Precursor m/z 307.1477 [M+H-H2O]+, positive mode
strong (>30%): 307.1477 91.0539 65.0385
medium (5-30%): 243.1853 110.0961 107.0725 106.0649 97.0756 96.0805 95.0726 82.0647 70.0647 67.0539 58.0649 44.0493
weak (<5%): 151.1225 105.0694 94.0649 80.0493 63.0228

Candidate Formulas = C16H24N2O3S (+0.7 ppm), C15H26ClFO4 (+1.9 ppm), C16H22ClFN4 (-2.2 ppm), C19H20F4 (+2.7 ppm), C11H19F3N6O2 (-3.6 ppm); 21 CHNOPSFCl formulas within 5 ppm
Formula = C16H24N2O3S
Precursor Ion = C16H23N2O2S+
Fragments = 107.0725 C7H9N+, 106.0649 C7H8N+, 97.0756 C5H9N2+, 96.0805 C6H10N+, 91.0539 C7H7+, 67.0539 C5H7+, 65.0385 C5H5+, 58.0649 C3H8N+
Diagnostic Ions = 91.0539 = benzyl/tropylium
Rdbe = 6
Smiles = O=S(=O)(Cc1ccccc1)N1CCN(CC(O)C2CC2)CC1
Instrument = Orbitrap ID-X, MSn scans merged into one pseudo-MS2
Collision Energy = NCE 20/30/40/60 merged
